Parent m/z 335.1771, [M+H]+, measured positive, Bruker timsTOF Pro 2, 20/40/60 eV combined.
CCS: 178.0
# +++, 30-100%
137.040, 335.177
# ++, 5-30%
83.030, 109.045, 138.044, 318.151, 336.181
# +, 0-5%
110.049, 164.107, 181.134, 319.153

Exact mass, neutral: 334.1693. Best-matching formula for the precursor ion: C18H24FN2O3+. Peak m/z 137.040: C8H6FO+. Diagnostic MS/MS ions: 109.045 = fluorobenzyl. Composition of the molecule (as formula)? C18H23FN2O3. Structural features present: amide; benzene ring; piperidine; aryl fluoride. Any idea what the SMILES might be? Cc1cccc(C(=O)N2CCC(C3OCCC3C(N)=O)CC2)c1F.
